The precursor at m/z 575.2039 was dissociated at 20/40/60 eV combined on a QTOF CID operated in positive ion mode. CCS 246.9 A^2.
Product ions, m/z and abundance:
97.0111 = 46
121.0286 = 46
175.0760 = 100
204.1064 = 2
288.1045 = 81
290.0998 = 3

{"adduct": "[2M+H]+", "formula": "C16H17NO2S", "rdbe": "9", "name": "4-(cyclopropylmethoxy)-N-[(thiophen-2-yl)methyl]benzamide", "smiles": "O=C(NCc1cccs1)c1ccc(OCC2CC2)cc1"}
